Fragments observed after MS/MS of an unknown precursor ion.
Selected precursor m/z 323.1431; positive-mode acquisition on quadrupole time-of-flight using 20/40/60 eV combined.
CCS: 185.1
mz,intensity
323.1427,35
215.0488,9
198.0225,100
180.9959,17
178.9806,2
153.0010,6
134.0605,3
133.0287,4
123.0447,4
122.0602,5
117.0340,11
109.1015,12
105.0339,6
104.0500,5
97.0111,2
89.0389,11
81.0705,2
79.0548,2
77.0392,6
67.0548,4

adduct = [M+H-H2O]+
formula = C16H24N2O4S
groups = amide, alcohol, sulfonamide, benzene ring
smiles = c1ccc(C(=O)NCC2(O)CCCCCC2)c(C)c1S(N)(=O)=O
